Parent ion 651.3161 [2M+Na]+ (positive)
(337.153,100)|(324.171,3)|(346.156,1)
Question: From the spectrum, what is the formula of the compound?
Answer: C18H22N2O3
Question: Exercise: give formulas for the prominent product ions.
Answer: 337.153 C18H22N2NaO3+
Question: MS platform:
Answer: Bruker timsTOF Pro 2
Question: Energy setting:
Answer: 20 eV
Question: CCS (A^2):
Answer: 259.2
